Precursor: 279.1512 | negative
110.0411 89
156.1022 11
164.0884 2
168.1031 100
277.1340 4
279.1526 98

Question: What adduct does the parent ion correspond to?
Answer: [M-H]-
Question: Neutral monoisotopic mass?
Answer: 280.1587
Question: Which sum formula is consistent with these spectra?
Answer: C15H21FN2O2
Question: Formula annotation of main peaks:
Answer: 168.1031 C9H14NO2-, 156.1022 C8H14NO2-, 110.0411 C6H5FN-
Question: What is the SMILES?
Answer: CC(C)(CO)NC(=O)C1CCN(c2ccccc2F)C1
Question: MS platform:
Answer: Bruker timsTOF Pro 2
Question: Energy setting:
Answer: 20 eV
Question: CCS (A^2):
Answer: 169.6
